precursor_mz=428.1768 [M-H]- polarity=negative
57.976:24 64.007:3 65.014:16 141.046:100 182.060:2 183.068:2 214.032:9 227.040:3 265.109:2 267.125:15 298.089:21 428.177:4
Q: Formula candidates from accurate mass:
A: C14H33ClN7O2PS (-0.4 ppm), C21H33ClNO4P (+1.2 ppm), C21H27N5O3S (+1.4 ppm), C15H29F2N5O5S (-3.9 ppm); 65 CHNOPSFCl formulas within 5 ppm
Q: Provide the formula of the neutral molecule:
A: C21H27N5O3S
Q: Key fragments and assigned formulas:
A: 267.125 C15H15N4O-; 214.032 C10H6N4S-; 57.976 CNS-
Q: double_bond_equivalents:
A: 11
Q: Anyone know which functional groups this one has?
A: amide; methoxy; thioether; benzene ring; indole
Q: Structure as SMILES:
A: COCCCNC(=O)CSc1nnc(-c2c[nH]c3ccccc23)n1CC1CCCO1
Q: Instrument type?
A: Orbitrap ID-X, MSn scans merged into one pseudo-MS2
Q: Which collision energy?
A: NCE 20/30/40/60 merged
